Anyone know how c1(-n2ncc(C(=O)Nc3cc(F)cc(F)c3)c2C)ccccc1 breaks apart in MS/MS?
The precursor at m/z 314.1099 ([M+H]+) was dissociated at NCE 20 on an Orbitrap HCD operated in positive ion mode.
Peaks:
# Dominant, above 30% of base peak
314.110
# Intermediate, 5-30%
185.071
# Minor, below 5%
118.065 159.092
